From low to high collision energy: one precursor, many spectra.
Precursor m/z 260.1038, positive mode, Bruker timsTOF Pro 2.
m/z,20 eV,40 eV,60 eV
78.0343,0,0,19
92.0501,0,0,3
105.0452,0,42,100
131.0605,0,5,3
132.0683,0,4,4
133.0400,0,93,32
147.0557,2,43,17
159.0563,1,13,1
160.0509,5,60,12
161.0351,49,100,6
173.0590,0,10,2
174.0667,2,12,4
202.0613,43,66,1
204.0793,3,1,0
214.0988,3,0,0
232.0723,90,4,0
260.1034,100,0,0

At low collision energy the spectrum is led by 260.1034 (C13H14N3O3+); at high energy, 105.0452 (C6H5N2+) takes over.
Q: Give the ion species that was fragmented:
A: [M+H]+
Q: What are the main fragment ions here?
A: 232.0723 C11H10N3O3+, 202.0613 C10H8N3O2+, 174.0667 C9H8N3O+, 161.0351 C8H5N2O2+, 160.0509 C8H6N3O+, 133.0400 C7H5N2O+, 105.0452 C6H5N2+, 78.0343 C5H4N+
Q: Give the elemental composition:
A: C13H13N3O3
Q: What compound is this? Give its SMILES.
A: O=C(c1ccc2[nH]c(=O)[nH]c2c1)N1CCC12COC2
